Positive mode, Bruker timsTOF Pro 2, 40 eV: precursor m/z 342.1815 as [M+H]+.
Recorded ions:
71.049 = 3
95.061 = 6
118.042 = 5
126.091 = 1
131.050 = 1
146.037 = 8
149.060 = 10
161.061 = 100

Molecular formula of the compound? C19H23N3O3. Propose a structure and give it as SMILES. COc1ccc2oc(CNC3CCCOC3c3cnn(C)c3)cc2c1.
